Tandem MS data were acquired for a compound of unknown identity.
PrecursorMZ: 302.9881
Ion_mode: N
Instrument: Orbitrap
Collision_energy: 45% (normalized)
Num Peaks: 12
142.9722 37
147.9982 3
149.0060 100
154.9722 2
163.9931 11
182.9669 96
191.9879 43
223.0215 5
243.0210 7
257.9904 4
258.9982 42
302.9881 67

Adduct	[M-H]-
Formula	C15H9ClO3S
Smiles	O=c1oc2ccccc2c(O)c1Sc1ccc(Cl)cc1
Name	3-[(4-chlorophenyl)sulfanyl]-4-hydroxy-2H-chromen-2-one
